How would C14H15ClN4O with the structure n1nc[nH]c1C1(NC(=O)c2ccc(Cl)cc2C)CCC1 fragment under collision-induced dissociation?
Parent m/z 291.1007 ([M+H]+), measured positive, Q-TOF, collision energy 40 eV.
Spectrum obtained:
m/z  Relative
78.0347  27
89.0393  55
95.0610  29
99.0000  24
107.0485  26
122.0719  167
125.0157  732
153.0107  1000
Ion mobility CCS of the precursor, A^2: 169.2
